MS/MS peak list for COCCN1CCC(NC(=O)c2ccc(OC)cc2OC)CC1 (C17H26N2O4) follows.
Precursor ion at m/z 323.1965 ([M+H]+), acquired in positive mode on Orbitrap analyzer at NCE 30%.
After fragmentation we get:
142.1226:6[C8H16NO+] 165.0546:100[C9H9O3+] 248.1290:6[C14H18NO3+] 323.1978:21[C17H27N2O4+]
